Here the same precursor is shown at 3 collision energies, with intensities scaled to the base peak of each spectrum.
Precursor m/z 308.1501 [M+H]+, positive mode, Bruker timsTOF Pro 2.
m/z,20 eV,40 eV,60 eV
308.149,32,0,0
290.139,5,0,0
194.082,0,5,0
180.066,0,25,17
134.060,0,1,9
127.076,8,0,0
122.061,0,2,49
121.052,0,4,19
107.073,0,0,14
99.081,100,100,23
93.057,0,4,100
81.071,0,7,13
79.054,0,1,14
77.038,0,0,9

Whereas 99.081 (C6H11O+) is the most intense fragment under gentle conditions, 93.057 (C6H7N+) prevails under harsh ones.
1. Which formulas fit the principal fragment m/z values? 180.066 C9H10NO3+, 122.061 C7H8NO+, 121.052 C7H7NO+, 107.073 C7H9N+, 99.081 C6H11O+, 93.057 C6H7N+, 81.071 C6H9+, 79.054 C6H7+
2. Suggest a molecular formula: C16H21NO5
3. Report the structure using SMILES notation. Cc1cc(OCC(=O)O)ccc1NC(=O)C1(C)CCCOC1
